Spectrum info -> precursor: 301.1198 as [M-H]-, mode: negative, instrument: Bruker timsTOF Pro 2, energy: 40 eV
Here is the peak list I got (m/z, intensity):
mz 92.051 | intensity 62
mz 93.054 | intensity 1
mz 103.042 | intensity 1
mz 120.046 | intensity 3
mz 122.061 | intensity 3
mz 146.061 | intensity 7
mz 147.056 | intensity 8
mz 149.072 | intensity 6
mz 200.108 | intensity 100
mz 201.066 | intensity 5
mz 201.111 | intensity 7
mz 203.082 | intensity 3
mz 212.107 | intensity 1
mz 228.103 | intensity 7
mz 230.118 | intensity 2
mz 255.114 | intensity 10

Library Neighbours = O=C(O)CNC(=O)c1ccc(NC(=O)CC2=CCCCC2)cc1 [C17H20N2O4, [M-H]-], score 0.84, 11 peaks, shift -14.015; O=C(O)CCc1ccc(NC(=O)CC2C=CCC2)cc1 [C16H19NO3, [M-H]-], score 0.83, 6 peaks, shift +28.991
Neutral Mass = 302.1267
Formula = C16H18N2O4
Smiles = O=C(O)CNC(=O)c1ccc(NC(=O)C2CC3(CC3)C2)cc1
